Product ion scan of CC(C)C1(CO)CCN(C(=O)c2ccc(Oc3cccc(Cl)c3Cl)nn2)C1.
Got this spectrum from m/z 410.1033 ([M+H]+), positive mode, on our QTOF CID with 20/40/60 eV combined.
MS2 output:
109.1022:33 110.0982:34 126.1290:79 132.9618:189 144.9617:23 148.0083:33 160.9566:155 170.9649:21 176.0043:39 182.9772:171 266.9731:236 284.9854:38 295.9999:77 350.0466:39 392.0944:93 410.1041:999
